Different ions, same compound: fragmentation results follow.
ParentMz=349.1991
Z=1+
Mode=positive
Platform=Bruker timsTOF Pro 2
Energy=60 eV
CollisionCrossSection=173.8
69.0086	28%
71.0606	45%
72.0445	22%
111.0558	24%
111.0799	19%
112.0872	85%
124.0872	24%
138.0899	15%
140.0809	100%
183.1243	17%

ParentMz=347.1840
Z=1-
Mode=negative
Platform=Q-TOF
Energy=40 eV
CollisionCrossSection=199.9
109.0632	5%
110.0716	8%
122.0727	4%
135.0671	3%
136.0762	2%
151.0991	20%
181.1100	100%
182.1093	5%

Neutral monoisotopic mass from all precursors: 348.1918 from 349.1991 as [M+H]+, 348.1913 from 347.1840 as [M-H]-.
Q: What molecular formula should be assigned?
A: C16H24N6O3
Q: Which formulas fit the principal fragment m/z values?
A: from the [M-H]- precursor, 181.1100 C8H13N4O-, 151.0991 C7H11N4-, 135.0671 C6H7N4-, 122.0727 C6H8N3-, 110.0716 C5H8N3-
Q: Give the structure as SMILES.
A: CCc1n[nH]c(C2CN(C(=O)CCCc3nc(CC)no3)CCO2)n1
